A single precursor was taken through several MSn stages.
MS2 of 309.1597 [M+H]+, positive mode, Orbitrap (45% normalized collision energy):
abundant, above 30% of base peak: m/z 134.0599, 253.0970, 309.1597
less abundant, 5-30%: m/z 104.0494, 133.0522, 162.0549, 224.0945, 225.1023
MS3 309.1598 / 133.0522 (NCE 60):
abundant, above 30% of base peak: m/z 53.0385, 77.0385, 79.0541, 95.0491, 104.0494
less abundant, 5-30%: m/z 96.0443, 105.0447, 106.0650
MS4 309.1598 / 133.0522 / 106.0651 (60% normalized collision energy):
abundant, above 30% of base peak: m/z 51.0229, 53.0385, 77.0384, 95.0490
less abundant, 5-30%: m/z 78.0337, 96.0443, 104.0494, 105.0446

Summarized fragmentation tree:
C19H21N2O2+, minus C11H14NO gives C8H7NO+
What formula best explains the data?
C19H20N2O2
Proposed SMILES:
c1ccccc1N(CCCC)C(=O)c1cc2nc(C)ccc2o1
